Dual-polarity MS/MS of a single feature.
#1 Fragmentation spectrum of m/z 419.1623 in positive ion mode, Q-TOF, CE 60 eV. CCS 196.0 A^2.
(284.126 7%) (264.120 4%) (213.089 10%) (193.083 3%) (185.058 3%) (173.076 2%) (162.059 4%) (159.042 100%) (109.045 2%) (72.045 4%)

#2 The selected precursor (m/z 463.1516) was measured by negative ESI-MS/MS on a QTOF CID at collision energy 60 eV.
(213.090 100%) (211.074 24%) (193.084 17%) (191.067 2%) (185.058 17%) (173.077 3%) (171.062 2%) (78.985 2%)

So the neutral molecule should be 418.1550 from 419.1623 as [M+H]+; 418.1534 from 463.1516 as [M+HCOO]-.
{"formula": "C19H25F3N2O3S", "fragments": "from the [M+H]+ precursor, 284.126 C15H17F3NO+; 264.120 C15H16F2NO+; 213.089 C12H12F3+; 159.042 C8H6F3+; 72.045 C3H6NO+", "smiles": "O=C(NCCN1CCS(=O)(=O)CC1)C1(c2cccc(C(F)(F)F)c2)CCCC1"}
